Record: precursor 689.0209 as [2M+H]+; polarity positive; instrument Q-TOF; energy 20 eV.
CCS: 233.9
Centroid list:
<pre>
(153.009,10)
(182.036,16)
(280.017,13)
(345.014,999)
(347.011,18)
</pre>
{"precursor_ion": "C26H27Cl2N4O6S4+", "formula": "C13H13ClN2O3S2", "rdbe": "8", "groups": "amide, sulfonamide, benzene ring, thiophene, aryl chloride", "smiles": "Cc1ccc(C(=O)NCc2ccc(S(N)(=O)=O)s2)c(Cl)c1"}
